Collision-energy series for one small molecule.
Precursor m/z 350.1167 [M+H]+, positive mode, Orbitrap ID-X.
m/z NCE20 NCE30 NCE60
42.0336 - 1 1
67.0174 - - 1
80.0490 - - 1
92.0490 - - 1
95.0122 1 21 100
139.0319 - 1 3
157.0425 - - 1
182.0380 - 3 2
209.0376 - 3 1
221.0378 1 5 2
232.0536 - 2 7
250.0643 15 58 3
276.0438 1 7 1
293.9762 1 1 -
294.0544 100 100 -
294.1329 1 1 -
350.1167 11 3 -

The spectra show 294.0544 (C12H12N3O4S+) as the strongest signal at low energy, with 95.0122 (C5H3O2+) taking its place at high energy.
Question: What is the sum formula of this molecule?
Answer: C16H19N3O4S
Question: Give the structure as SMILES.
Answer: CC(C)(C)OC(=O)N1CCc2nc(NC(=O)c3ccoc3)sc2C1
